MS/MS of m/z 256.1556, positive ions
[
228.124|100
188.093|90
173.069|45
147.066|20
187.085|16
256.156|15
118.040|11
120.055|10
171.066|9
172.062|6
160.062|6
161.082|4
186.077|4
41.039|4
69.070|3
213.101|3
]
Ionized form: [M+H]+. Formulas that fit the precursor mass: C14H17N5 (-0.3 ppm), C10H22FNO5 (+0.5 ppm), C11H18FN5O (-4.8 ppm), C13H21NO4 (+5.0 ppm). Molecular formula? C14H17N5. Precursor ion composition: C14H18N5+. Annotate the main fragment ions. 228.124 C12H14N5+; 188.093 C9H10N5+; 173.069 C8H7N5+. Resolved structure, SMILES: Cc1nn(C)c2nc(NCC3CCC3)c(C#N)cc12. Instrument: Orbitrap ID-X. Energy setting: 45% (normalized).
